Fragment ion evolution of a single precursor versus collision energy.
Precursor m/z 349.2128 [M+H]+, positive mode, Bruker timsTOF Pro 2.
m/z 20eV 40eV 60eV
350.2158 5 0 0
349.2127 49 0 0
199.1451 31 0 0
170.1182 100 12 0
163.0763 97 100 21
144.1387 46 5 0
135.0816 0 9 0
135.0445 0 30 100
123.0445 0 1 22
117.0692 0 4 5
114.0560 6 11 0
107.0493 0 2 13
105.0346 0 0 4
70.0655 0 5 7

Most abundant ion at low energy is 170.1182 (C9H16NO2+); at high energy it is 135.0445 (C8H7O2+).
FRAGMENTS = 199.1451 C10H19N2O2+; 170.1182 C9H16NO2+; 163.0763 C10H11O2+; 144.1387 C8H18NO+; 135.0445 C8H7O2+; 123.0445 C7H7O2+; 114.0560 C5H8NO2+; 107.0493 C7H7O+
FORMULA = C19H28N2O4
SMILES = CC(C)COC1CCN(C(=O)NCc2ccc3c(c2)OCCCO3)C1
